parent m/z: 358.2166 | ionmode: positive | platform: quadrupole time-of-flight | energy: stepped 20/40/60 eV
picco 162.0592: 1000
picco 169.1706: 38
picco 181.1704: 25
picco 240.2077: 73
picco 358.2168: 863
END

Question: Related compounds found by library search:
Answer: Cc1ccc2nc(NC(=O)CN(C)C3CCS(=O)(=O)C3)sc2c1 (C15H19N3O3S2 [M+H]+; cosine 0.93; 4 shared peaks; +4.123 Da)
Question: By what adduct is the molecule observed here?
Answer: [M+H]+
Question: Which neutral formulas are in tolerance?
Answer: C15H25F2N7O (+1.3 ppm), C17H31N3O3S (+2.0 ppm), C22H28FNO2 (-3.0 ppm), C15H28FN7S (-5.0 ppm); 37 CHNOPSFCl formulas within 10 ppm
Question: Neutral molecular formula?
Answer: C17H31N3O3S
Question: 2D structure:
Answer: C1CN(C(=O)CN(C)C2CCS(=O)(=O)C2)CCCN1CC1CCC1
